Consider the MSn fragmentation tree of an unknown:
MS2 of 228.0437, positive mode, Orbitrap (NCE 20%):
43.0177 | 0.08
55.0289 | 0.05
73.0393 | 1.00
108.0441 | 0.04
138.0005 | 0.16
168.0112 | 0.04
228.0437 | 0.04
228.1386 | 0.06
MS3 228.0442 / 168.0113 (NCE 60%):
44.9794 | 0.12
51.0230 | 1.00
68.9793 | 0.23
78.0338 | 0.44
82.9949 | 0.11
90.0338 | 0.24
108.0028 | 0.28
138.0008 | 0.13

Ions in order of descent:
C8H10N3O3S+, minus CH4N2O gives C7H6NO2S+
ADDUCT	[M+H]+
FORMULA	C8H9N3O3S
CLASS	Nitrobenzenes
SMILES	NNC(=O)CSc1ccccc1[N+](=O)[O-]
